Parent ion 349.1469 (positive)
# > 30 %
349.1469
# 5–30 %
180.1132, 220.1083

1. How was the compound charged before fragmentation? [M+H]+
2. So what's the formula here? C17H18F2N4O2
3. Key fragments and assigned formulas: 220.1083 C11H14N3O2+, 180.1132 C9H14N3O+
4. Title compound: N-(2,4-difluorophenyl)-2-{[6-methyl-2-(pyrrolidin-1-yl)pyrimidin-4-yl]oxy}acetamide
5. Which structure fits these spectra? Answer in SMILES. Cc1cc(OCC(=O)Nc2ccc(F)cc2F)nc(N2CCCC2)n1
6. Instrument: Orbitrap ID-X
7. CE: NCE 20%
